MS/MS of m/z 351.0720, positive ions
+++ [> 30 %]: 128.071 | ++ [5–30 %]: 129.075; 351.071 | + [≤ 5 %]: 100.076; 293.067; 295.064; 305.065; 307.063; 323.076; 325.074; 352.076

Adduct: [M+H]+
Formula: C14H14ClF3N2O3
Fragments: 323.076 C13H15ClF3N2O2+, 293.067 C12H13ClF3N2O+, 128.071 C6H10NO2+
Name: N-[4-chloro-3-(trifluoromethyl)phenyl]-2-[methyl(2-oxooxolan-3-yl)amino]acetamide
Smiles: CN(CC(=O)Nc1ccc(Cl)c(C(F)(F)F)c1)C1CCOC1=O
Instrument: Bruker timsTOF Pro 2
Collision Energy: 20 eV
Ccs: 176.8
